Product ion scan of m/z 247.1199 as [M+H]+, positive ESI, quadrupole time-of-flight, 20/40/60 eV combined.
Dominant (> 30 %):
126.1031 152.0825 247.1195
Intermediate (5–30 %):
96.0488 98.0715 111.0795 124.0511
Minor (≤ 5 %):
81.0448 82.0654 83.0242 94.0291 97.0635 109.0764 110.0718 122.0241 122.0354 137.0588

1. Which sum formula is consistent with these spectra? C12H14N4O2
2. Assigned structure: CCc1cc(NC(=O)c2ncccc2O)n(C)n1
3. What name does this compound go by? N-(3-ethyl-1-methyl-1H-pyrazol-5-yl)-3-hydroxypyridine-2-carboxamide
